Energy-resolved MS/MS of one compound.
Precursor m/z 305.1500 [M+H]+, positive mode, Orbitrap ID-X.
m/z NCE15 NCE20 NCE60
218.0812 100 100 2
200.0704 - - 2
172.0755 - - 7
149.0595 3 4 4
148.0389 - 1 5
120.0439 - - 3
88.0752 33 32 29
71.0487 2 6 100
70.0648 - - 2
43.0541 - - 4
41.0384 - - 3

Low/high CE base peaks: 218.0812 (C12H12NO3+) / 71.0487 (C4H7O+).
FRAGMENTS	218.0812 C12H12NO3+, 88.0752 C4H10NO+, 71.0487 C4H7O+
FORMULA	C16H20N2O4
SMILES	O=C(Nc1ccccc1C(=O)N1CCOCC1)C1CCCO1
